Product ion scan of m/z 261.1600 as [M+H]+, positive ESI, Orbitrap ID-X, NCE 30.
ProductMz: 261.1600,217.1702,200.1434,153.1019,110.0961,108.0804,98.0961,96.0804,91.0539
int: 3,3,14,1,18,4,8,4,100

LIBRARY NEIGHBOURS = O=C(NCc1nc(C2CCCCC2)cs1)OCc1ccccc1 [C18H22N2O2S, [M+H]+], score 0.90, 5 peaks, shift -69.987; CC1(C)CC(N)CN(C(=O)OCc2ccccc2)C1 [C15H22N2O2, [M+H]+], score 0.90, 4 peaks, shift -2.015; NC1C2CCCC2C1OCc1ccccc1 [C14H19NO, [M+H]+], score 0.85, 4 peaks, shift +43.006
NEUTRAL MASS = 260.1525
CANDIDATE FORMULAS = C15H20N2O2 (+0.9 ppm), C8H20N8S (-1.7 ppm), C12H21FN2O3 (-3.4 ppm), C10H21ClN6 (+4.2 ppm)
FORMULA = C15H20N2O2
PRECURSOR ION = C15H21N2O2+
RDBE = 7
GROUPS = secondary amine; carbamate; benzene ring; pyrrolidine
SMILES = CC1CN(C(=O)OCc2ccccc2)C12CCNC2
